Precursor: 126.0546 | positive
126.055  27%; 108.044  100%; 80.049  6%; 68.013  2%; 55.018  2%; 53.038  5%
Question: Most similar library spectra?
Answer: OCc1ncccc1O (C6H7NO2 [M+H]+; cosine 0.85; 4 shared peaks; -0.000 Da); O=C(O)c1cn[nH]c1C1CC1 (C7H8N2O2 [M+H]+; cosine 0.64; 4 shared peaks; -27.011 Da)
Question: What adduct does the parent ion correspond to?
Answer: [M+H]+
Question: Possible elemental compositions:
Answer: C6H7NO2 (-2.8 ppm)
Question: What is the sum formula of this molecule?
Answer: C6H7NO2
Question: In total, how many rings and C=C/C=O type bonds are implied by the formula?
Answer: 4
Question: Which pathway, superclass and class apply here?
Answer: Alkaloids; Nicotinic acid alkaloids
Question: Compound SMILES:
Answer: OCc1ccc(O)cn1
Question: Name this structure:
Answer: 6-(hydroxymethyl)pyridin-3-ol
Question: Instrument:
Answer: Orbitrap ID-X
Question: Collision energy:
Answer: 30% (normalized)
